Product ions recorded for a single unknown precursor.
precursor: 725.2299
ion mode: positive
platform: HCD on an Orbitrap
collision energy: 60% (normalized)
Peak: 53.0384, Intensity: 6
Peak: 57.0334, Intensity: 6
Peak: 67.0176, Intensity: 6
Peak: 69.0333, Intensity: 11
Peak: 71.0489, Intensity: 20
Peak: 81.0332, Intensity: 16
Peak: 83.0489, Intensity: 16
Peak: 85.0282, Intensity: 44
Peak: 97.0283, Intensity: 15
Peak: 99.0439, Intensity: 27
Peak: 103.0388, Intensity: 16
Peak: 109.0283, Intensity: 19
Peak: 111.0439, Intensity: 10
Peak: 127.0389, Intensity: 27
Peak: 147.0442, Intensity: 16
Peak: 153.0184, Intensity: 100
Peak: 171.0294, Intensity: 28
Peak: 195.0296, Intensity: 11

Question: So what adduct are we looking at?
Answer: [M+H]+
Question: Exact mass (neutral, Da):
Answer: 724.2215
Question: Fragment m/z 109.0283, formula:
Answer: C6H5O2+
Question: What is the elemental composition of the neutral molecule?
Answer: C33H40O18
Question: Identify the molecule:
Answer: Melitidin
Question: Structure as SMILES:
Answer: CC1OC(OC2C(Oc3cc(O)c4c(c3)OC(c3ccc(O)cc3)CC4=O)OC(COC(=O)CC(C)(O)CC(=O)O)C(O)C2O)C(O)C(O)C1O
